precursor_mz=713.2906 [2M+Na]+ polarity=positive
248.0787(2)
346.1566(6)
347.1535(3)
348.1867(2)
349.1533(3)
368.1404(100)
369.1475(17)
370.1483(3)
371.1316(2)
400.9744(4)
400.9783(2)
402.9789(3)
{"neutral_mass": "345.1511", "formula": "C18H23N3O2S", "precursor_ion": "C36H46N6NaO4S2+", "instrument": "Bruker timsTOF Pro 2", "collision_energy": "40 eV", "ccs": "258.1"}
